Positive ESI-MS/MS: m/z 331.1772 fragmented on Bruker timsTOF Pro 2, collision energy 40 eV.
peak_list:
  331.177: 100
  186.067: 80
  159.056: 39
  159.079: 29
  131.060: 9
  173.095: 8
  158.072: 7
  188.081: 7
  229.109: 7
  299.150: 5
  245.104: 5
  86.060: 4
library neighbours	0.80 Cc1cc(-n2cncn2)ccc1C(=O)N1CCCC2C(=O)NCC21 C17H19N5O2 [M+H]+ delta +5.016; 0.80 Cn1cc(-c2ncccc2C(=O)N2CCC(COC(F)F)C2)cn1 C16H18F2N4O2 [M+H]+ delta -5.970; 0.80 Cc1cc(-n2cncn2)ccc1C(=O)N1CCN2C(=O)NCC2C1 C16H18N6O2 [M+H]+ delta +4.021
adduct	[M+H]+
candidate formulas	C14H23FN4O4 (-1.2 ppm), C9H24ClFN8O2 (+1.3 ppm), C17H22N4O3 (+2.2 ppm), C14H26ClF3N2O (+4.1 ppm), C11H24F2N4O5 (-4.7 ppm); 39 CHNOPSFCl formulas within 10 ppm
formula	C17H22N4O3
precursor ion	C17H23N4O3+
fragments	299.150 C16H19N4O2+, 229.109 C12H13N4O+, 188.081 C10H10N3O+, 186.067 C10H8N3O+, 158.072 C9H8N3+
neutral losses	CH4O (methanol) to 299.150
smiles	COCCC1COCCN1C(=O)c1ccc(-n2cncn2)c(C)c1
